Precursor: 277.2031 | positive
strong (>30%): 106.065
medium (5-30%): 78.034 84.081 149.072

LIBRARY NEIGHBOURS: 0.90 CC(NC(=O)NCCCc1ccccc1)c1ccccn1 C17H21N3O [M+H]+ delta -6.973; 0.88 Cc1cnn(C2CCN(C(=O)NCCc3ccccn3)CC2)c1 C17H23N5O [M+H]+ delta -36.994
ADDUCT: [M+H]+
FORMULA: C15H24N4O
SMILES: CC(NC(=O)N1CCCC(N(C)C)C1)c1ccccn1
NAME: 3-(dimethylamino)-N-[1-(pyridin-2-yl)ethyl]piperidine-1-carboxamide
INSTRUMENT: Bruker timsTOF Pro 2
COLLISION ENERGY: 40 eV
CCS: 165.1
